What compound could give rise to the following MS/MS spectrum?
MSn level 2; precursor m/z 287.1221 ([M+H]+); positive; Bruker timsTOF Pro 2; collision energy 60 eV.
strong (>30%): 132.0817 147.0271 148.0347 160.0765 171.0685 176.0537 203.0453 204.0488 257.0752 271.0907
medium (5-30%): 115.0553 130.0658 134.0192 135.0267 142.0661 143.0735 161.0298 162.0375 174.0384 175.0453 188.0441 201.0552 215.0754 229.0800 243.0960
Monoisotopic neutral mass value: 286.1140
Report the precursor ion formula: C16H19N2OS+
Major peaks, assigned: 271.0907 C15H15N2OS+, 257.0752 C14H13N2OS+, 174.0384 C10H8NS+
Peak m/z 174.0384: C10H8NS+
What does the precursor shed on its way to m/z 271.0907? CH4
Formula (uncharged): C16H18N2OS
Rings/DBs: 9
Can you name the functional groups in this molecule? lactam, benzene ring, thiazole
What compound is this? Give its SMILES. CN1C(=O)Cc2cc(-c3csc(C(C)(C)C)n3)ccc21
